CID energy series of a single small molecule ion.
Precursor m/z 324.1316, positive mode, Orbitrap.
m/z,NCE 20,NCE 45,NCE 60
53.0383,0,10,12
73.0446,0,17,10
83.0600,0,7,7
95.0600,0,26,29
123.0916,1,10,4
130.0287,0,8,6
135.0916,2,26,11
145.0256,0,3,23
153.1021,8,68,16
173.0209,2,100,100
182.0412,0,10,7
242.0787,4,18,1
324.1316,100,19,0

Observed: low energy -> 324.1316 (C16H17F3N3O+) base peak; high energy -> 173.0209 (C8H4F3O+) base peak.
ADDUCT: [M+H]+
FRAGMENTS: 242.0787 C12H11F3NO+; 173.0209 C8H4F3O+; 145.0256 C7H4F3+; 135.0916 C8H11N2+; 123.0916 C7H11N2+; 95.0600 C5H7N2+; 53.0383 C4H5+
FORMULA: C16H16F3N3O
SMILES: Cc1cnn(CC2CN(C(=O)c3ccccc3C(F)(F)F)C2)c1
